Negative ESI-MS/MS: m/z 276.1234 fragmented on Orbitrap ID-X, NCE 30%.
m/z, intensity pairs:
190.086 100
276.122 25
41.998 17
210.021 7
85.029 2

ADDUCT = [M-H]-
FORMULA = C15H19NO4
DIAGNOSTIC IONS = 41.998 = cyanate
SMILES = CC(CNC(=O)c1cccc(C2CCOC2)c1)C(=O)O
